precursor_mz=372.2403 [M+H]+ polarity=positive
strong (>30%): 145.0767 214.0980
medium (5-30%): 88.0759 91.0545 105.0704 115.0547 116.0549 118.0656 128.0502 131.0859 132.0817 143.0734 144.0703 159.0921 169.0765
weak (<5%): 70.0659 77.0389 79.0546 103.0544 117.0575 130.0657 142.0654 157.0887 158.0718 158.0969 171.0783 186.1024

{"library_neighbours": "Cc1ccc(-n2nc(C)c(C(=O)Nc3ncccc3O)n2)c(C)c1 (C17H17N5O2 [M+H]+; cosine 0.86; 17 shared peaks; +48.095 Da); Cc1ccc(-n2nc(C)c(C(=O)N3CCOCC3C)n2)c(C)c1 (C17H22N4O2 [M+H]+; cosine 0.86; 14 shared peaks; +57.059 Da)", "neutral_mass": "371.2321", "formula": "C20H29N5O2", "diagnostic_ions": "77.0389 = phenyl", "smiles": "Cc1ccc(-n2nc(C)c(C(=O)NCC(C)(C)N3CCOCC3)n2)c(C)c1", "instrument": "Bruker timsTOF Pro 2", "collision_energy": "60 eV", "ccs": "199.8"}
